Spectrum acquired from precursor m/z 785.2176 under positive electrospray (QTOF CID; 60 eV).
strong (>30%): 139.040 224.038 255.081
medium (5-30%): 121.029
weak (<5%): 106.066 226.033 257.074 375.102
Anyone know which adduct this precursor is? [2M+H]+
What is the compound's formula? C18H20N2O6S
Rings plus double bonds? 10
Structure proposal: Cc1oc(CN(C)C(=O)c2ccc(N3CCCS3(=O)=O)cc2)cc1C(=O)O
